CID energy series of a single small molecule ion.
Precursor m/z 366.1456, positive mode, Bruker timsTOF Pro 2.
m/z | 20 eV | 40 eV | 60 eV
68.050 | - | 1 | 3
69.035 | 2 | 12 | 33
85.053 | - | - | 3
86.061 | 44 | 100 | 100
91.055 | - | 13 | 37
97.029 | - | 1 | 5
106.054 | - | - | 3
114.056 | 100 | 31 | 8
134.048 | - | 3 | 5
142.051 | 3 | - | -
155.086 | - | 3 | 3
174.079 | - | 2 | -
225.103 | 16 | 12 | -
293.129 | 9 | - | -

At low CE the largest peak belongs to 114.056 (C5H8NO2+); by high CE, 86.061 (C4H8NO+) is largest.
{"adduct": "[M+H]+", "fragments": "225.103 C14H13N2O+; 114.056 C5H8NO2+; 91.055 C7H7+; 86.061 C4H8NO+; 69.035 C4H5O+", "formula": "C20H19N3O4", "smiles": "NC(=O)C1CCC(c2nc(-c3ccc(OCc4ccccc4)cc3)no2)O1"}
